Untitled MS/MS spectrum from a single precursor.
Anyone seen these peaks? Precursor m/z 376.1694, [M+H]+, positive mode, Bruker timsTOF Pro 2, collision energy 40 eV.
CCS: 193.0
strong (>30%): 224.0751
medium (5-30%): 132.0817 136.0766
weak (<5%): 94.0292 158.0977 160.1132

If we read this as [M+H]+, the neutral should be 376.1694 - 1.0073 = 375.1621 Da.
82 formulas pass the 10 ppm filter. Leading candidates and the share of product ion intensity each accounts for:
C17H19F2N7O +0.6 ppm, 100%
C12H25N9OS2 -0.6 ppm, 100%
C19H25N3O3S +1.2 ppm, 100%
C11H21N9O6 +1.7 ppm, 100%
Explained-intensity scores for C19H25N3O3S and C11H21N9O6 are indistinguishable; the molecular formula is C19H25N3O3S (+1.2 ppm, RDBE 9).
Sub-formulas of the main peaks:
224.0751 C11H14NO2S+, loss of C8H12N2O
158.0977 C11H12N+, loss of C8H14N2O3S
136.0766 C8H10NO+, loss of C11H16N2O2S
132.0817 C9H10N+, loss of C10H16N2O3S
Matched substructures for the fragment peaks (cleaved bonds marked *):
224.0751 *C(C)c1ccc(N2CCCS2(=O)=O)cc1
136.0766 *C(=O)c1cccn1C(C)C
Confirmed: CC(NC(=O)c1cccn1C(C)C)c1ccc(N2CCCS2(=O)=O)cc1 (C19H25N3O3S).
